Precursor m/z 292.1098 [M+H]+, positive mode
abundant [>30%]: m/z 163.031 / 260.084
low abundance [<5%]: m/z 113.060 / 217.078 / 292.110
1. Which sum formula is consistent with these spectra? C14H14FN3O3
2. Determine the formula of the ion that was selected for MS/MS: C14H15FN3O3+
3. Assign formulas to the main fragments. 260.084 C13H11FN3O2+, 163.031 C8H4FN2O+
4. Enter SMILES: COC(=O)C1(CNC(=O)c2ccc3[nH]cnc3c2F)CC1
5. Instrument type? Bruker timsTOF Pro 2
6. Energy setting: 20 eV
7. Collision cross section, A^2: 164.9
